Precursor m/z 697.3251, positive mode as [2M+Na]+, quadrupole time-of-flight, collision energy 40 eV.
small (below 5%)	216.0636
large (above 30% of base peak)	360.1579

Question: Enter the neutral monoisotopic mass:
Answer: 337.1678
Question: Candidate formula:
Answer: C21H23NO3
Question: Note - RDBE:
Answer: 11
Question: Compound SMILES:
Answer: CC1(NC(=O)CCc2ccccc2C(=O)O)CCCc2ccccc21
